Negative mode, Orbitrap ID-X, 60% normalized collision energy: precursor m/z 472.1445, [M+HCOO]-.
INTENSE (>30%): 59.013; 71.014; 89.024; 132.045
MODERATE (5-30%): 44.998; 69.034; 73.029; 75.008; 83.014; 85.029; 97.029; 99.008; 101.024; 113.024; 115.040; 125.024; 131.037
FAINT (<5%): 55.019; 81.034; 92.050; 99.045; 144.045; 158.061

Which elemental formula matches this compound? C19H25NO10. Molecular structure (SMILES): OCC1(O)COC(OCC2OC(Oc3c[nH]c4ccccc34)C(O)C(O)C2O)C1O.
